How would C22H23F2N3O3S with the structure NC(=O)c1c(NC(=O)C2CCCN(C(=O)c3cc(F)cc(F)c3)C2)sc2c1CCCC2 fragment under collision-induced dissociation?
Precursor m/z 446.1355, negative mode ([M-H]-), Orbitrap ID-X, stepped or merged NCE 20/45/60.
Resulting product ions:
41.9979 0.21
98.0602 0.18
113.0199 0.24
125.0418 0.16
150.0007 0.28
150.0372 0.08
152.0527 0.65
156.0253 0.30
161.0706 0.09
178.0317 1.00
182.0412 0.06
259.0891 0.20
267.0929 0.06
446.1328 0.73
